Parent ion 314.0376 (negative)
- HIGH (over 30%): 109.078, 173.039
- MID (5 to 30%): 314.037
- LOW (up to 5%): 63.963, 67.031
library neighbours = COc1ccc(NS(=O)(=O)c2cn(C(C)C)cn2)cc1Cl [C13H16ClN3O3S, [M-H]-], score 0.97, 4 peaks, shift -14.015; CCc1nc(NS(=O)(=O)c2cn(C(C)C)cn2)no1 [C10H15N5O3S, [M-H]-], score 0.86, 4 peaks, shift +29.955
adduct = [M-H]-
formula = C12H14ClN3O3S
fragments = 173.039 C6H9N2O2S-, 109.078 C6H9N2-, 63.963 O2S-
smiles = CC(C)n1cnc(S(=O)(=O)Nc2c(O)cccc2Cl)c1
instrument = Bruker timsTOF Pro 2
collision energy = stepped 20/40/60 eV
ccs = 167.8
